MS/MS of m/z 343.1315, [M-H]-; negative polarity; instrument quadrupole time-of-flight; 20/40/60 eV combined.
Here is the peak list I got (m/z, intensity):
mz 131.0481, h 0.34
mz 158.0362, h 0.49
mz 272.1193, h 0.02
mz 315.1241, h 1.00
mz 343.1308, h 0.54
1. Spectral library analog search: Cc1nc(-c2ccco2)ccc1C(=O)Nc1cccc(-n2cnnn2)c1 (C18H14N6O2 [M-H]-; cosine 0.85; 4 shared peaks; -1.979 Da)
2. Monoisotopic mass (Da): 344.1386
3. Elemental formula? C19H16N6O
4. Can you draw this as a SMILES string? O=C(Nc1cccc(-n2cnnn2)c1)c1ccc(Cn2cccc2)cc1
5. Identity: 4-[(1H-pyrrol-1-yl)methyl]-N-[3-(1H-1,2,3,4-tetrazol-1-yl)phenyl]benzamide
